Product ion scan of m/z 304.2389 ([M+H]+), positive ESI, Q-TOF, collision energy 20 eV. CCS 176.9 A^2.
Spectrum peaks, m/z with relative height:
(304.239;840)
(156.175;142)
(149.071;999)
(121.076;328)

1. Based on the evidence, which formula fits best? C18H29N3O
2. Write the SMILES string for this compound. CCCC1(CCC)CCCN1C(=O)CCc1ccnc(C)n1
